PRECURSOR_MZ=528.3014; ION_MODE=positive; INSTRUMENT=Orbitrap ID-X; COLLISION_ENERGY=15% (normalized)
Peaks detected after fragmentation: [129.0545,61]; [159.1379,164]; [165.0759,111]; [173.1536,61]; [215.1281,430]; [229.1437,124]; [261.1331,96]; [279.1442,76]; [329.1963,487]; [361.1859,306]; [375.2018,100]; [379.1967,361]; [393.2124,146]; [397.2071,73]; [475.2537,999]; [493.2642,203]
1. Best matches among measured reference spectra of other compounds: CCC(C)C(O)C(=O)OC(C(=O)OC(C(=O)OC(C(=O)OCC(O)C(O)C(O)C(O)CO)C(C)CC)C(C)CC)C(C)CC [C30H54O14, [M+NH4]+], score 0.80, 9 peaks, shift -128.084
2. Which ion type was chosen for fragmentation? [M+NH4]+
3. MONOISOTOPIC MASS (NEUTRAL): 510.2676
4. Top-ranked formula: C23H42O12
5. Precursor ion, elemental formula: C23H46NO12+
6. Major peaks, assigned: 475.2537 C23H39O10+; 329.1963 C17H29O6+; 215.1281 C11H19O4+
7. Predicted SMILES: CCC(C)C(O)C(=O)OC(C(=O)OC(C(=O)OCC(O)C(O)C(O)C(O)CO)C(C)CC)C(C)C
